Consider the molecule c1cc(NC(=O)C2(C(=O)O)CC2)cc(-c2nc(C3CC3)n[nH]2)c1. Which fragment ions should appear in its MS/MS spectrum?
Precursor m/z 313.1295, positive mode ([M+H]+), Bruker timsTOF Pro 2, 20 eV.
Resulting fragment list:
strong (>30%): 201.114 269.140 313.130
medium (5-30%): 113.024 295.119
weak (<5%): 227.093
Collision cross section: 181.5
